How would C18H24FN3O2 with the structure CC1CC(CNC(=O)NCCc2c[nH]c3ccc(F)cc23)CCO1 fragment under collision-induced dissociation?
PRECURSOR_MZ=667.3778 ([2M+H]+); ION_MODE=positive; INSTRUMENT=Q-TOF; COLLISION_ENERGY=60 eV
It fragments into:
1) 95.086 10 C7H11+
2) 113.097 6 C7H13O+
3) 130.123 13 C7H16NO+
4) 156.103 4 C8H14NO2+
5) 162.072 100 C10H9FN+
6) 179.098 4 C10H12FN2+
CCS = 253.2
